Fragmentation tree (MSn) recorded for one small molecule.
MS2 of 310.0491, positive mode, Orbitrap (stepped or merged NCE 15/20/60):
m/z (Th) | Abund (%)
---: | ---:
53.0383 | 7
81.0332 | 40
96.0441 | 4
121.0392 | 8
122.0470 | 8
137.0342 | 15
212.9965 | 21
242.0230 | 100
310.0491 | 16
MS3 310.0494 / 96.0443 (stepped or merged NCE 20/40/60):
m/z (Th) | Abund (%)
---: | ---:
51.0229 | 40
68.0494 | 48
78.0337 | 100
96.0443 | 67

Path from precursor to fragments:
C12H12N3O5S+, minus C7H6N2O4S gives C5H6NO+
adduct	[M+H]+
formula	C12H11N3O5S
smiles	Cc1nnc(-c2ccc(S(=O)(=O)NCc3ccco3)o2)o1
name	N-[(FURAN-2-YL)METHYL]-5-(5-METHYL-1,3,4-OXADIAZOL-2-YL)FURAN-2-SULFONAMIDE
